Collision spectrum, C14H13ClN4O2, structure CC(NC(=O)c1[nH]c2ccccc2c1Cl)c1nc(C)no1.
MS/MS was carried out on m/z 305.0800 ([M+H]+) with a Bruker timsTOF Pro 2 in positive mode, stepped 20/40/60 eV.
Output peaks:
123.000 37
150.011 41
154.061 2
178.006 100
221.048 2
CCS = 167.3
